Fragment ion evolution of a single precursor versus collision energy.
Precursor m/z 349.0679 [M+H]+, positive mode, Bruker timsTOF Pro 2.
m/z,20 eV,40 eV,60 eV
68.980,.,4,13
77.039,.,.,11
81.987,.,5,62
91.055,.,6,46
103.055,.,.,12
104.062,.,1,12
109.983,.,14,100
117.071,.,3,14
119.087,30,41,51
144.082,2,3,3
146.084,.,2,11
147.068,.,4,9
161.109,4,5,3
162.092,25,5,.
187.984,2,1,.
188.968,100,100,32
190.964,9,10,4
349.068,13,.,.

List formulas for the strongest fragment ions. 146.084 C9H10N2+, 119.087 C9H11+, 117.071 C9H9+, 104.062 C8H8+, 103.055 C8H7+, 91.055 C7H7+, 81.987 C4H2S+, 77.039 C6H5+. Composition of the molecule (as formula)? C16H16N2O3S2. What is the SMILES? Cc1ccc(C)c(Cc2noc(-c3csc(S(C)(=O)=O)c3)n2)c1.
